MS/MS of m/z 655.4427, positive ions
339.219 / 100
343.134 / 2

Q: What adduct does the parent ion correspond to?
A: [2M+Na]+
Q: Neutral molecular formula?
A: C18H28N4O
Q: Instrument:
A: Bruker timsTOF Pro 2
Q: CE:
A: 60 eV
Q: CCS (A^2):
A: 251.5
